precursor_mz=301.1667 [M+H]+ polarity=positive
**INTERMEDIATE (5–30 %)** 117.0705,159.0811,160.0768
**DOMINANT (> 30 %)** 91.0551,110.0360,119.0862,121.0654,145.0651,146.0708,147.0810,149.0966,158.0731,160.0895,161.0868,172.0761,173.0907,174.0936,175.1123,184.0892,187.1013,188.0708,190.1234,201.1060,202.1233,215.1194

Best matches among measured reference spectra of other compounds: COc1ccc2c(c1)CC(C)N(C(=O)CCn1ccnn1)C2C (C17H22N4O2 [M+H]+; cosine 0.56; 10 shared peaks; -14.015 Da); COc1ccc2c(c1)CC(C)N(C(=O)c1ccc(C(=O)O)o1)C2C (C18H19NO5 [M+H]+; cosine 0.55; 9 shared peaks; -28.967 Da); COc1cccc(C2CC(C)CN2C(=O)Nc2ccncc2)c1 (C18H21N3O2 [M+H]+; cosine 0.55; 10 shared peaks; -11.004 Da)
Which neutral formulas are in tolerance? C16H20N4O2 (+2.7 ppm), C10H22F2N4O4 (-5.0 ppm), C15H24O6 (+7.1 ppm), C9H25FN6S2 (+9.4 ppm); 25 CHNOPSFCl formulas within 10 ppm
Best-fit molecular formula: C16H20N4O2
Peak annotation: 202.1233 C13H16NO+; 175.1123 C12H15O+; 174.0936 C11H12NO+; 172.0761 C11H10NO+; 149.0966 C10H13O+; 121.0654 C8H9O+; 110.0360 C4H4N3O+; 91.0551 C7H7+
Structure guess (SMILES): COc1ccc2c(c1)CC(C)N(C(=O)c1cn(C)nn1)C2C
Which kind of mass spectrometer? Bruker timsTOF Pro 2
Energy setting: 40 eV
Collision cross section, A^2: 170.4
